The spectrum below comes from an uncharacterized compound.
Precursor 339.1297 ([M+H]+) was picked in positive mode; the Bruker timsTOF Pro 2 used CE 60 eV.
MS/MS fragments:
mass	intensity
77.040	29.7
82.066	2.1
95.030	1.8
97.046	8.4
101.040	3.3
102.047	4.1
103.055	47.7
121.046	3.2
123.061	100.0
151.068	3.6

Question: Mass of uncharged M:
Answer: 338.1213
Question: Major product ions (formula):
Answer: 123.061 C8H8F+, 121.046 C8H6F+
Question: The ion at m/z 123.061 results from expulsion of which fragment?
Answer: C7H12N4O2S
Question: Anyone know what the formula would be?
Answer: C15H19FN4O2S
Question: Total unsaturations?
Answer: 8
Question: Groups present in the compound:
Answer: sulfonamide; benzene ring; piperidine; aryl fluoride
Question: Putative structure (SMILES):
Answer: c1(S(=O)(=O)N2CCCC(n3ccnn3)C2)cc(C)c(F)c(C)c1
